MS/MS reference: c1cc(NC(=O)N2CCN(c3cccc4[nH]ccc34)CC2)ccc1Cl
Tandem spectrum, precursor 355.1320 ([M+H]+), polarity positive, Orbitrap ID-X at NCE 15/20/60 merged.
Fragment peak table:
abundant, 30-100%:
159.092 202.134
less abundant, 5-30%:
130.065 131.060 157.076
low abundance, 0-5%:
117.057 132.081 145.076 156.068 158.084 185.108
